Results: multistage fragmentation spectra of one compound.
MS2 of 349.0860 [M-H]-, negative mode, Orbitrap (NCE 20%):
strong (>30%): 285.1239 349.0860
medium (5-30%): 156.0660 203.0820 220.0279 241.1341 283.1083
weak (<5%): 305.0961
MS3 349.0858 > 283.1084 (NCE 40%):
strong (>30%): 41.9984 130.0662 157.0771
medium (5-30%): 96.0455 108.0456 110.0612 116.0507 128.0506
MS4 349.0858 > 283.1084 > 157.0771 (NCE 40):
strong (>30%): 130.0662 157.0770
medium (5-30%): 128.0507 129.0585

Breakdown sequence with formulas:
C16H17N2O5S- -(H2O2S)-> C16H15N2O3- -(C6H6O3)-> C10H9N2-
Q: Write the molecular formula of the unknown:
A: C16H18N2O5S
Q: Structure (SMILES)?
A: O=C(NC(Cc1c[nH]c2ccccc12)C(=O)O)C1CCS(=O)(=O)C1
